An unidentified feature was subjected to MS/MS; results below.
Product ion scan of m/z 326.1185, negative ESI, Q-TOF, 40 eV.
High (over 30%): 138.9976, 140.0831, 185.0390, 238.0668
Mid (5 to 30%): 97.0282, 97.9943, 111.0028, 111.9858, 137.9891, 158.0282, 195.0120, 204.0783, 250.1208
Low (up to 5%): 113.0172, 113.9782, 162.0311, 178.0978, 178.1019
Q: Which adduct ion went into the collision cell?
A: [M-H]-
Q: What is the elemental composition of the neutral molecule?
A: C14H21N3O4S
Q: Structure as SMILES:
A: CCOC(=O)Cc1csc(NC(=O)C(NC(C)=O)C(C)C)n1
